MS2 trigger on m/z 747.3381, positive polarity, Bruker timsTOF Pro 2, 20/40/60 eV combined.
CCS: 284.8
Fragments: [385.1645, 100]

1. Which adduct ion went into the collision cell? [2M+Na]+
2. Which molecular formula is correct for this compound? C21H22N4O2
